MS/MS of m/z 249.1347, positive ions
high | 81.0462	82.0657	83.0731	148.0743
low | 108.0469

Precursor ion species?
[M+H-CH3OH]+
Molecular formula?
C13H20N4O3
Main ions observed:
83.0731 C5H9N+, 82.0657 C5H8N+, 81.0462 C4H5N2+
Substructure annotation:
amide, methoxy, pyrrolidine, pyrazole
What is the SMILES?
CNC(=O)C1(COC)CCCN1C(=O)Cc1ccn[nH]1
Instrument:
Bruker timsTOF Pro 2
Energy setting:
60 eV
Collision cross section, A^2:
152.1
